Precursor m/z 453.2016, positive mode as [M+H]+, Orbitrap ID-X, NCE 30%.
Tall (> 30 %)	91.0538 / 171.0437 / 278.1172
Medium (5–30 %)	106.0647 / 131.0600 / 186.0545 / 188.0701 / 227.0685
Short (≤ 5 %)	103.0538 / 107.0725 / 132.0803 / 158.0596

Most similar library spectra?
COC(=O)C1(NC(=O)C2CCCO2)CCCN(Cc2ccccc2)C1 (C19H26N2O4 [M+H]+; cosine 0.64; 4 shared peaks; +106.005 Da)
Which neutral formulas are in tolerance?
C15H34FN2O10P (+1.8 ppm), C17H36Cl2F2N4OS (-2.6 ppm), C26H24N6O2 (-3.9 ppm); 100 CHNOPSFCl formulas within 5 ppm
Molecular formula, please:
C26H24N6O2
Can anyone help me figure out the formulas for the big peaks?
278.1172 C18H16NO2+; 158.0596 C10H8NO+; 106.0647 C7H8N+; 103.0538 C8H7+; 91.0538 C7H7+
Class-specific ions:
91.0538 = benzyl/tropylium
Please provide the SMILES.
CC1=C(C(=O)Nc2ccccc2C)C(c2ccccc2OCc2ccccc2)n2nnnc2N1
